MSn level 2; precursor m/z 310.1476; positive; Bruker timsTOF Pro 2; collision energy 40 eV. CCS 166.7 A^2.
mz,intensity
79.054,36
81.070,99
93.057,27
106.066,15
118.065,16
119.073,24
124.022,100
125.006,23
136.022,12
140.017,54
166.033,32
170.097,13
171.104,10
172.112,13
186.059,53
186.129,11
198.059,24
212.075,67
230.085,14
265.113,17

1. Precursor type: [M+H]+
2. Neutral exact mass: 309.1399
3. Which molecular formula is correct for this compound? C16H23NO3S
4. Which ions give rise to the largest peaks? 212.075 C10H14NO2S+; 186.059 C8H12NO2S+; 166.033 C8H8NOS+; 140.017 C6H6NOS+; 124.022 C6H6NS+; 93.057 C6H7N+; 81.070 C6H9+; 79.054 C6H7+
5. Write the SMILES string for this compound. CCS(=O)(=O)c1ccccc1N1CCOC2(CCCC2)C1
